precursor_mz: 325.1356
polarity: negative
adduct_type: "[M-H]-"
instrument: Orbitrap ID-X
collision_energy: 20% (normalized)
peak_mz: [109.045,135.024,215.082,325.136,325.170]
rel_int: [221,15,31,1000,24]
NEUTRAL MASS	326.1431
CANDIDATE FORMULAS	C12H27N2O4PS (-0.1 ppm), C19H19FN2O2 (-0.6 ppm), C12H19FN8S (-2.7 ppm); 23 CHNOPSFCl formulas within 5 ppm
FORMULA	C19H19FN2O2
FRAGMENTS	215.082 C12H11N2O2-, 109.045 C7H6F-
GROUPS	amide; lactam; benzene ring; aryl fluoride
SMILES	Cc1ccc(NC(=O)Cc2ccc(F)cc2)cc1N1CCCC1=O
